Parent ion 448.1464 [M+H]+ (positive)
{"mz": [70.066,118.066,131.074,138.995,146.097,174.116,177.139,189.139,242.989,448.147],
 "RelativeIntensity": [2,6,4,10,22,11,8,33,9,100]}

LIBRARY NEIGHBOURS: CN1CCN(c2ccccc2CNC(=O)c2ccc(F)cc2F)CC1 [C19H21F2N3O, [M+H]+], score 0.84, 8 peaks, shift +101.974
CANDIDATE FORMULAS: C19H27ClFN3O4S (-0.8 ppm), C22H26ClN3O3S (+1.8 ppm), C13H23F2N5O10 (-4.9 ppm), C27H26ClNOS (-7.2 ppm); 236 CHNOPSFCl formulas within 10 ppm
FORMULA: C22H26ClN3O3S
FRAGMENTS: 189.139 C12H17N2+; 174.116 C11H14N2+; 146.097 C10H12N+
GROUPS: amide; sulfone; tertiary amine; aniline nitrogen; benzene ring; piperazine; aryl chloride
SMILES: CN1CCN(c2ccccc2CNC(=O)C2(S(=O)(=O)c3ccc(Cl)cc3)CC2)CC1
INSTRUMENT: Bruker timsTOF Pro 2
COLLISION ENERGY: stepped 20/40/60 eV
CCS: 195.4
